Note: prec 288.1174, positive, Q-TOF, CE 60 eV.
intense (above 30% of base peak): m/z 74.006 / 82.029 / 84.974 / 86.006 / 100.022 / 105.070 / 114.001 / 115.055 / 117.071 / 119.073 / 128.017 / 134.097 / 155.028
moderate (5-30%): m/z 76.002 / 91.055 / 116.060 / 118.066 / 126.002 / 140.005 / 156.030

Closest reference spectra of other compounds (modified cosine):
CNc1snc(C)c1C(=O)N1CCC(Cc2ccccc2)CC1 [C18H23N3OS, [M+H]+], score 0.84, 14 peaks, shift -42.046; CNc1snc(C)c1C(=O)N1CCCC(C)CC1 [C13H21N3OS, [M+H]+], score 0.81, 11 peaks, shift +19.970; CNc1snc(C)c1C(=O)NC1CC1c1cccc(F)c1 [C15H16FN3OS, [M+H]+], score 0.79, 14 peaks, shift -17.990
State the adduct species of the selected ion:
[M+H]+
Neutral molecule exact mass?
287.1092
Molecular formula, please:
C15H17N3OS
Main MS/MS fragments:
155.028 C6H7N2OS+, 128.017 C5H6NOS+, 115.055 C9H7+, 105.070 C8H9+, 82.029 C4H4NO+
Rings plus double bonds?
9
Q: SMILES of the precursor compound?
C1c2ccccc2CCN1C(=O)c1c(C)nsc1NC
